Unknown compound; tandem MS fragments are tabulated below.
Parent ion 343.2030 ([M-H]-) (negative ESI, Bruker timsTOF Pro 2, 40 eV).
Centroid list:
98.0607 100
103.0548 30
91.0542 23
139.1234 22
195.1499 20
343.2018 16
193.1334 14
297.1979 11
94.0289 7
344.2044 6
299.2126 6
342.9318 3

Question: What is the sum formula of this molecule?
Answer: C20H28N2O3
Question: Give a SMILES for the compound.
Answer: O=C(O)c1ccccc1CCN1CCC(CN2CCCCC2=O)CC1
